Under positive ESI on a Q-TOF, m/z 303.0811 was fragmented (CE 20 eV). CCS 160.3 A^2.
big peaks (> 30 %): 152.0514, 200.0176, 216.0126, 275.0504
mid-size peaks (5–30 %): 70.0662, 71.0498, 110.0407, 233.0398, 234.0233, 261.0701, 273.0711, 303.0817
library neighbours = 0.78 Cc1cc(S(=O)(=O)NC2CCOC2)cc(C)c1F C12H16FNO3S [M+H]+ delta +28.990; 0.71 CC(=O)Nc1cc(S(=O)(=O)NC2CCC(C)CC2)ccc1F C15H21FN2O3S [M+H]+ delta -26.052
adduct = [M+H]+
formula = C12H15FN2O4S
fragments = 216.0126 C8H7FNO3S+; 200.0176 C8H7FNO2S+; 152.0514 C8H7FNO+
groups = amide, sulfonamide, benzene ring, aryl fluoride
smiles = O=S(=O)(NC1CCOC1)c1ccc(F)c(NC(C)=O)c1
name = N-{2-fluoro-5-[(oxolan-3-yl)sulfamoyl]phenyl}acetamide
